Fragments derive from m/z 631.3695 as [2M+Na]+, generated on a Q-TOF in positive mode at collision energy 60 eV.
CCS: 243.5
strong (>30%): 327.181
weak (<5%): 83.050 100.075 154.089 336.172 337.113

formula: C16H24N4O2
smiles: C(CC(=O)Nc1cnc(C(C)(C)C)nc1)NC(=O)C1CC1C
